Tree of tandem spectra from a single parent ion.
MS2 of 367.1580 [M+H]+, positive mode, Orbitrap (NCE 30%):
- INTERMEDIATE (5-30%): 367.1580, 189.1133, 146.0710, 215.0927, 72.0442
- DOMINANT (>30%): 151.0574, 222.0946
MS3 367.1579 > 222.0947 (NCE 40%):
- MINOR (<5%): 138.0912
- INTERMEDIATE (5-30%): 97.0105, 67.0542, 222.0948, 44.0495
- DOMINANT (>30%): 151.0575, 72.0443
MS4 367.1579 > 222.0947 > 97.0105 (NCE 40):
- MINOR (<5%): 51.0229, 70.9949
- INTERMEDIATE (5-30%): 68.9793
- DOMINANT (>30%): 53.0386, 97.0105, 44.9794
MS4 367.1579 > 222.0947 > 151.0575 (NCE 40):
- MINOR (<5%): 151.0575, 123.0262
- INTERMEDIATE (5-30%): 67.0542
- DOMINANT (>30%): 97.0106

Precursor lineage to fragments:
C20H23N4OS+ -(C8H7N3)-> C12H16NOS+ -(C7H11NO)-> C5H5S+
C20H23N4OS+ -(C8H7N3)-> C12H16NOS+ -(C3H5NO)-> C9H11S+
Q: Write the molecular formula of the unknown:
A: C20H22N4OS
Q: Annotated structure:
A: s1cccc1C1(C(=O)NCCn2cc(-c3cccnc3)cn2)CCCC1
